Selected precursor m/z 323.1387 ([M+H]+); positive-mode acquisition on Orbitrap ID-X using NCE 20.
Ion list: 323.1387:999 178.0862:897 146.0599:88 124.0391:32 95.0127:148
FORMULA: C19H18N2O3
SMILES: O=C(c1ccoc1)N1CCC(Oc2cccc3cccnc23)CC1
